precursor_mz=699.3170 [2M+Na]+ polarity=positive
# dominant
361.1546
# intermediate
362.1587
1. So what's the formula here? C17H23FN2O4
2. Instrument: Bruker timsTOF Pro 2
3. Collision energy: 60 eV
4. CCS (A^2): 264.7
